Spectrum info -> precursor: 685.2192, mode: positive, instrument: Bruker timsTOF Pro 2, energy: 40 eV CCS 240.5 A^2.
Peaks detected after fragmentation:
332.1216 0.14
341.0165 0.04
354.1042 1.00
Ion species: [2M+Na]+
Give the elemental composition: C14H16F3N3O3
